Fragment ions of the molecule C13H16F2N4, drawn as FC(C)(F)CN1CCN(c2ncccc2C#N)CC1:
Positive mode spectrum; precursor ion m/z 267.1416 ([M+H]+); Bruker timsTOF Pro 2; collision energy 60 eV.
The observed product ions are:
**Major** 78.0341 [C5H4N+] 103.0291 [C6H3N2+] 120.0561 [C6H6N3+] 146.0716 [C8H8N3+]
**Moderate** 67.0417 [C4H5N+] 76.0180 [C5H2N+] 82.0653 [C5H8N+] 92.0495 93.0446 [C5H5N2+] 102.0340 [C7H4N+] 102.0710 [C5H9FN+] 105.0448 [C6H5N2+] 118.0529 [C7H6N2+] 119.0611 [C7H7N2+] 129.0452 [C8H5N2+] 144.0560 [C8H6N3+]
